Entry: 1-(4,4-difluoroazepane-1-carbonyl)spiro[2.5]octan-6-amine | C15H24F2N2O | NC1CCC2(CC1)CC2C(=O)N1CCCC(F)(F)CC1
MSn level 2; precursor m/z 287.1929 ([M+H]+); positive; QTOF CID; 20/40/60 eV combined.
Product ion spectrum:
No.,m/z,I
1,77.039,106
2,79.055,153
3,82.066,40
4,91.055,142
5,93.071,97
6,96.082,39
7,99.061,54
8,107.086,103
9,108.083,27
10,110.061,89
11,115.055,27
12,116.088,54
13,117.070,52
14,135.081,128
15,136.093,117
16,142.067,51
17,152.108,131
18,162.073,79
19,270.167,372
20,287.194,1000
